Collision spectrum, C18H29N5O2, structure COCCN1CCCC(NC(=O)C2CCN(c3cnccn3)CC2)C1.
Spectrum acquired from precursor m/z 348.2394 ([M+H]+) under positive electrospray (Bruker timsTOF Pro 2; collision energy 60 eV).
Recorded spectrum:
79.0294[14] C4H3N2+|82.0656[26] C5H8N+|84.0812[56] C5H10N+|88.0759[11] C4H10NO+|93.0579[10] C6H7N+|108.0566[100] C5H6N3+|110.0972[38] C7H12N+|114.0919[15] C6H12NO+|134.0725[37] C7H8N3+|142.1238[50] C8H16NO+|162.1034[22] C9H12N3+|172.0877[9] C10H10N3+
CCS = 185.2
